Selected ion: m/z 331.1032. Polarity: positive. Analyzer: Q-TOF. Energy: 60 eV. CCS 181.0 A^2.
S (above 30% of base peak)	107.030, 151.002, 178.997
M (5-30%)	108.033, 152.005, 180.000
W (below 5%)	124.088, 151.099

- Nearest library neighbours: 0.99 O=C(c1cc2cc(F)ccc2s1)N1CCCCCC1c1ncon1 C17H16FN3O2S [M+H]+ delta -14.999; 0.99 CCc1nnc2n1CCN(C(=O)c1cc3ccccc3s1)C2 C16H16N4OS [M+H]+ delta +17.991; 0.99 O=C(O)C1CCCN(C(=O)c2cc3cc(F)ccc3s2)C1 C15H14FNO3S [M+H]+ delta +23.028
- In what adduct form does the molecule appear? [M+H]+
- Formula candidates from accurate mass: C10H14F4N4O4 (+2.4 ppm), C16H15FN4OS (+2.6 ppm), C10H17F3N4O3S (-4.3 ppm), C18H16ClFN2O (+7.3 ppm), C13H25ClFO2PS (-7.9 ppm); 74 CHNOPSFCl formulas within 10 ppm
- Deduce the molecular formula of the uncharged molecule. C16H15FN4OS
- What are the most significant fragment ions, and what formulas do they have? 178.997 C9H4FOS+, 151.002 C8H4FS+
- Write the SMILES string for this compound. CCc1nnc2n1CCN(C(=O)c1cc3cc(F)ccc3s1)C2
